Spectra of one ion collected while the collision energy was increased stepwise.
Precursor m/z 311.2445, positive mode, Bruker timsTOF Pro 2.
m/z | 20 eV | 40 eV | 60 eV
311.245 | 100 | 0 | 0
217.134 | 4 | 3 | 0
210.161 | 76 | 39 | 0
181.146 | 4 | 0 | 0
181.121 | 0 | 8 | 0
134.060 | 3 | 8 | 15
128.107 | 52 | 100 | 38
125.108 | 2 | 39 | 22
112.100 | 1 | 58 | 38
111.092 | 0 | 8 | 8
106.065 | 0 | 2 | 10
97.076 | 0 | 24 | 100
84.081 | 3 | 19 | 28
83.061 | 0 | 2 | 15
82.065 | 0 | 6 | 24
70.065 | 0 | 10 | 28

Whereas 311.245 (C16H31N4O2+) is the most intense fragment under gentle conditions, 97.076 (C5H9N2+) prevails under harsh ones.
- Identify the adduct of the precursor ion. [M+H]+
- Major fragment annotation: 210.161 C11H20N3O+; 134.060 C8H8NO+; 128.107 C7H14NO+; 125.108 C7H13N2+; 112.100 C6H12N2+; 106.065 C7H8N+; 97.076 C5H9N2+; 84.081 C5H10N+
- State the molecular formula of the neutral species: C16H30N4O2
- Library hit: N-cyclopropyl-2-{4-[2-(3-methylmorpholin-4-yl)ethyl]piperazin-1-yl}acetamide
- Output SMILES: C(CN1CCOCC1C)N1CCN(CC(=O)NC2CC2)CC1
